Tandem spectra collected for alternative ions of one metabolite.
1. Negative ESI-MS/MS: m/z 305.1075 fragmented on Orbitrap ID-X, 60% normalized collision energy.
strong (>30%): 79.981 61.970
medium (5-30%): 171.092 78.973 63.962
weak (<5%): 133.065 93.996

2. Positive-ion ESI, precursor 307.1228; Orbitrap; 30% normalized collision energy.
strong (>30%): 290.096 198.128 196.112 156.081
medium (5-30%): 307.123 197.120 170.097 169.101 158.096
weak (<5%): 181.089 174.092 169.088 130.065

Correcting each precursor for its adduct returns 306.1148 from 305.1075 as [M-H]-, 306.1155 from 307.1228 as [M+H]+.
Formula	C14H18N4O2S
Fragments	from the [M-H]- precursor, 79.981 H2NO2S-, 78.973 HNO2S-, 63.962 O2S-, 61.970 NOS-
Smiles	NS(=O)(=O)CCc1cn(-c2cccc3c2CCCC3)nn1
